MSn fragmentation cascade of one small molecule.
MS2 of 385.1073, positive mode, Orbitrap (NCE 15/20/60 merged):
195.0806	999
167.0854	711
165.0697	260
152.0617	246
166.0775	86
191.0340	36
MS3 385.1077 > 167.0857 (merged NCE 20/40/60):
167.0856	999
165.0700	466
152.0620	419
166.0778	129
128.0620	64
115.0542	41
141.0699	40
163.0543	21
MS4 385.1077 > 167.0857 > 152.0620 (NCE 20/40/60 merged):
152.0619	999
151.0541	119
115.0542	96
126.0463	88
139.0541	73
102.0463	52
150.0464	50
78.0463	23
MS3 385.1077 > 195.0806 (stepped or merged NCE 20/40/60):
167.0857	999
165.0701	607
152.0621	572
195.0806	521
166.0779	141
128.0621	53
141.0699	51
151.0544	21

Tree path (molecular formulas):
C24H17O5+ -(C11H6O5)-> C13H11+ -(CH3)-> C12H8+
C24H17O5+ -(C10H6O4)-> C14H11O+
{"adduct": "[M+H]+", "formula": "C24H16O5", "smiles": "O=C(OC(C(=O)c1ccccc1)c1ccccc1)c1cc2ccccc2oc1=O"}
